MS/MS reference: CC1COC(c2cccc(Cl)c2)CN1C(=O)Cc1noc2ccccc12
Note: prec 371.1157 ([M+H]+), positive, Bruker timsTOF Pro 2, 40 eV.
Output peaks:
104.0502 10 "C7H6N+" / 118.0657 9 "C8H8N+" / 119.0731 13 "C8H9N+" / 130.0680 10 / 132.0447 92 "C8H6NO+" / 142.0781 12 "C11H10+" / 154.0424 100 "C8H9ClN+" / 159.0561 23 "C9H7N2O+" / 160.0412 26 "C9H6NO2+" / 194.0740 29 "C11H13ClN+" / 212.0843 47 "C11H15ClNO+" / 353.1050 9 "C20H18ClN2O2+"
CCS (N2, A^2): 177.8
